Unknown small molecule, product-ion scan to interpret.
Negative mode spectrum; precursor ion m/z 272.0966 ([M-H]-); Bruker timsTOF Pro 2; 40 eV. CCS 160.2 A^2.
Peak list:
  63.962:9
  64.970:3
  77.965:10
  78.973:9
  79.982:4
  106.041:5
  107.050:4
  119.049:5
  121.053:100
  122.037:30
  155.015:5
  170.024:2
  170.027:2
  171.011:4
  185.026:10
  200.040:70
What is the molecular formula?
C12H19NO4S
How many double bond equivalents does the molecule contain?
4
Substructures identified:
alcohol; methoxy; sulfonamide; benzene ring
Structure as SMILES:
CCC(CO)NS(=O)(=O)c1cc(C)ccc1OC
